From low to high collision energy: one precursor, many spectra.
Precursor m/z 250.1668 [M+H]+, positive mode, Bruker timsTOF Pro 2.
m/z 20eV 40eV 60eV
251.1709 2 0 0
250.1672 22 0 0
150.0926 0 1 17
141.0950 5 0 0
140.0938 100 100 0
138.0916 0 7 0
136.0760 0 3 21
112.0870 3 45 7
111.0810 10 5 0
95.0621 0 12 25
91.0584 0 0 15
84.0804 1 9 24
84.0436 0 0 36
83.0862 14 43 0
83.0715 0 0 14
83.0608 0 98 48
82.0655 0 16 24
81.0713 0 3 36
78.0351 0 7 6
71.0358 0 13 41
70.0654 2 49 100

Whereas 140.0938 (C5H10N5+) is the most intense fragment under gentle conditions, 70.0654 (C4H8N+) prevails under harsh ones.
Formula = C12H19N5O
Smiles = CC1(C)CC(C(=O)N2CCCC2c2nnn[nH]2)C1
Name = 5-[1-(3,3-dimethylcyclobutanecarbonyl)pyrrolidin-2-yl]-1H-1,2,3,4-tetrazole
